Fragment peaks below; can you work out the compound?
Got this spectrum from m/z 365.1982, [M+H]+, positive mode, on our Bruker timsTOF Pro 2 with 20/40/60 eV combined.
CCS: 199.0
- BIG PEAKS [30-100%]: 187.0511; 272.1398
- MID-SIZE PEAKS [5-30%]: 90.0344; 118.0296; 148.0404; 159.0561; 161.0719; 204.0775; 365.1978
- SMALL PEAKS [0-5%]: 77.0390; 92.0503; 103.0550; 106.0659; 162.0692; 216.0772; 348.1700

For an [M+H]+ ion, the uncharged species has mass 365.1982 - 1.0073 = 364.1909 Da.
With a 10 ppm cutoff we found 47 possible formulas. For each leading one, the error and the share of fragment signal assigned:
C18H25FN4O3 -0.4 ppm, 99%
C21H24N4O2 +2.7 ppm, 100%
C16H25ClN8 +5.1 ppm, 99%
C18H28N4O2S -6.5 ppm, 99%
C21H24N4O2 (+2.7 ppm, RDBE 12) gives the best fit to the product ions.
Key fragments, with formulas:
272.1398 C15H18N3O2+, loss of C6H7N
204.0775 C10H10N3O2+, loss of C11H15N
187.0511 C10H7N2O2+, loss of C11H18N2
159.0561 C9H7N2O+, loss of C12H18N2O
90.0344 C6H4N+, loss of C15H21N3O2
Output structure Cc1nnc(-c2cccc(C(=O)NCC(Nc3ccccc3)C(C)C)c2)o1, formula C21H24N4O2.
